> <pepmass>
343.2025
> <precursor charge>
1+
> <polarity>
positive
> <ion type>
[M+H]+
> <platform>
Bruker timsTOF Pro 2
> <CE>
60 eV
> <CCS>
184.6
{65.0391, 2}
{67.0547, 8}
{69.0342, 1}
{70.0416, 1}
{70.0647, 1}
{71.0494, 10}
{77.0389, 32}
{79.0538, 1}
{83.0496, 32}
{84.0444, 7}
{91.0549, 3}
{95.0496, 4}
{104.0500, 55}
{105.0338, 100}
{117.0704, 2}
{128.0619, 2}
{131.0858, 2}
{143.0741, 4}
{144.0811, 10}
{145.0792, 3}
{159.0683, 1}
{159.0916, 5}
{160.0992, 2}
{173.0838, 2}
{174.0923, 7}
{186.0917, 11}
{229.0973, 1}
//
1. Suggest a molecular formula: C20H26N2O3
2. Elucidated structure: CCOC1CC(CC(=O)NCCc2nc(-c3ccccc3)oc2C)C1
